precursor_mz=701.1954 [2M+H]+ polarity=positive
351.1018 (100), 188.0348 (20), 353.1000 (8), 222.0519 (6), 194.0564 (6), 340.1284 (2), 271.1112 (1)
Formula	C16H18N2O5S
Smiles	CN1C(=O)c2ccc(C(=O)N3CCCC(S(C)(=O)=O)C3)cc2C1=O
Instrument	Bruker timsTOF Pro 2
Collision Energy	40 eV
Ccs	241.3
